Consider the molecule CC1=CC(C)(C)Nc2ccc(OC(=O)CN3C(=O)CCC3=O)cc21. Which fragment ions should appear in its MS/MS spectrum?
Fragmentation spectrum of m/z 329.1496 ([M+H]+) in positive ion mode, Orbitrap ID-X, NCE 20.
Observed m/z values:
112.0391 / 10 | 130.0498 / 3 | 140.0341 / 10 | 172.1121 / 2 | 190.1226 / 27 | 329.1497 / 100
